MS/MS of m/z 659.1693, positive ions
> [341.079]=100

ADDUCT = [2M+Na]+
NEUTRAL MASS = 318.0899
FORMULA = C13H14N6O2S
SMILES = O=S(=O)(NC1CCCn2ncnc21)c1c[nH]c2ncccc12
INSTRUMENT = Bruker timsTOF Pro 2
COLLISION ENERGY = 20/40/60 eV combined
CCS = 247.9
